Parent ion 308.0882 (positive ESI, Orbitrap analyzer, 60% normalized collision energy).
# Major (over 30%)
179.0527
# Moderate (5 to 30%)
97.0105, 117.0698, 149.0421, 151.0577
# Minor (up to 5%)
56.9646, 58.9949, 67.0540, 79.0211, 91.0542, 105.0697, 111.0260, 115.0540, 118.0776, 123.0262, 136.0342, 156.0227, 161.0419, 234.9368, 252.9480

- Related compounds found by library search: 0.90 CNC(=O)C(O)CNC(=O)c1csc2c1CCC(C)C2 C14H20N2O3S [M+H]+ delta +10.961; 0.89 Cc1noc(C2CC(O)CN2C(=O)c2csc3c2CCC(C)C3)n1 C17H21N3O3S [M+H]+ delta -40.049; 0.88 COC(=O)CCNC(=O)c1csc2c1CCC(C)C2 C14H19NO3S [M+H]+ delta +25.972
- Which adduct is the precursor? [M+H]+
- Neutral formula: C14H17N3OS2
- From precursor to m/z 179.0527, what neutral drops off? C4H7N3S
- Molecular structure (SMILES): CCc1nnc(NC(=O)c2csc3c2CCC(C)C3)s1
